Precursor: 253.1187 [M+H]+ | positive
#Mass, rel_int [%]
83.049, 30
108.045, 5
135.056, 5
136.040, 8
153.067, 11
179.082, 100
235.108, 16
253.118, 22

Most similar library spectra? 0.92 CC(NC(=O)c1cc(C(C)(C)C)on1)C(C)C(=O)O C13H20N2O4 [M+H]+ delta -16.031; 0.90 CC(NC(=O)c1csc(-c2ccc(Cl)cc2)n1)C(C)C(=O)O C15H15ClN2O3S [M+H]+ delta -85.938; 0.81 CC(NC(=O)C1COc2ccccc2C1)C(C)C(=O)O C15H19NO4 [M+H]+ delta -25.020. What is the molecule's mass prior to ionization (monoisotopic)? 252.1110. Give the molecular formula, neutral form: C12H16N2O4. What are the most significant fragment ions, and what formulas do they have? 235.108 C12H15N2O3+; 179.082 C9H11N2O2+; 153.067 C7H9N2O2+; 136.040 C7H6NO2+; 83.049 C5H7O+. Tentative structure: COc1ccnc(C(=O)NC(C)C(C)C(=O)O)c1. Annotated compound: 3-[(4-methoxypyridin-2-yl)formamido]-2-methylbutanoic acid. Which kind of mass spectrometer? Bruker timsTOF Pro 2. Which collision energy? 20 eV. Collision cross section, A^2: 156.1.
